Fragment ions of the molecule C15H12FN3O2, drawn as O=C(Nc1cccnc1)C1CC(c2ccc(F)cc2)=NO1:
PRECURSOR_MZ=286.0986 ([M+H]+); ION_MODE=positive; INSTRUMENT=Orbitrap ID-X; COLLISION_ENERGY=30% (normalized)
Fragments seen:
149.0709:100[C8H9N2O+] 268.0881:19[C15H11FN3O+] 95.0603:16[C5H7N2+] 192.0455:12[C10H7FNO2+] 286.0988:12[C15H13FN3O2+] 151.0502:10[C7H7N2O2+] 240.0932:3[C14H11FN3+] 164.0506:2[C9H7FNO+] 121.0396:2[C6H5N2O+]
